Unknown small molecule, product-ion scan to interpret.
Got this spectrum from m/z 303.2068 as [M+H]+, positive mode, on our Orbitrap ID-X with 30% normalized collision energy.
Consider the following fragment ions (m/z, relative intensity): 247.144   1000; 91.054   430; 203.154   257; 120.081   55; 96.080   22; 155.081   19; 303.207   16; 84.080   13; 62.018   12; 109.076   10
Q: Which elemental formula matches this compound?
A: C18H26N2O2
Q: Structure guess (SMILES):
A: CC(C)(C)OC(=O)N1CCC2(CN(Cc3ccccc3)C2)C1
